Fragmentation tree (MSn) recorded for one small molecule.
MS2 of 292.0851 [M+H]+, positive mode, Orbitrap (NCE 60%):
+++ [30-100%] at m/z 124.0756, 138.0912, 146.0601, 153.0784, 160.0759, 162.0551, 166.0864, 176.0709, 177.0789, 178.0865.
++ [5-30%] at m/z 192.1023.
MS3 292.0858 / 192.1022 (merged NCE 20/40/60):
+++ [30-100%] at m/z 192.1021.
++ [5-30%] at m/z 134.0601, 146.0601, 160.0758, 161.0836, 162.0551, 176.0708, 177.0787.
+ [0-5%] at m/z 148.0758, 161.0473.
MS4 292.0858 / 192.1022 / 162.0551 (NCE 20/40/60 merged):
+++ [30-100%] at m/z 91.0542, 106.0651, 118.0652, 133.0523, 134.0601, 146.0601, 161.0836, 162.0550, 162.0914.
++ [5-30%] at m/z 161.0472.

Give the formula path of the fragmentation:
C11H18NO6S+, minus H4O4S gives C11H14NO2+, minus C2H6 gives C9H8NO2+
{"formula": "C11H17NO6S", "smiles": "COc1cc(NCC(O)CS(=O)(=O)O)cc(OC)c1"}
